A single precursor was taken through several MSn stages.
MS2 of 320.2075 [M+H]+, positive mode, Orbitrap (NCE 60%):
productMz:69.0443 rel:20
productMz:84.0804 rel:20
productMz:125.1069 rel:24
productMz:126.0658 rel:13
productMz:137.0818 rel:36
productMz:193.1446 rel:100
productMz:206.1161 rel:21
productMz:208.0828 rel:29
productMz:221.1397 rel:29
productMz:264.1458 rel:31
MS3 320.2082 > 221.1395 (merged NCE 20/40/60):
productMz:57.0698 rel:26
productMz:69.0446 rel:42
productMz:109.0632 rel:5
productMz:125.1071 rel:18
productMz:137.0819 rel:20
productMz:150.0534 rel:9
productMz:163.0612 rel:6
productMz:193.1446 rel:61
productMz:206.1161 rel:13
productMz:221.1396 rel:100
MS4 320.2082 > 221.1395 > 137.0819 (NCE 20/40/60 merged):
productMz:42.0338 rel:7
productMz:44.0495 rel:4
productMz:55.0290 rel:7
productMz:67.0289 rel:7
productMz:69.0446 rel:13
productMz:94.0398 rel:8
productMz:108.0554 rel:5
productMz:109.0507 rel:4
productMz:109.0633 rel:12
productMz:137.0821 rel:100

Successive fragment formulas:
C16H26N5O2+ -(C5H9NO)-> C11H17N4O+
Deduce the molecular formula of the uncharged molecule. C16H25N5O2. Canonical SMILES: CC(C)CN1CCn2c1nc1c2c(=O)n(CC(C)C)c(=O)n1C.
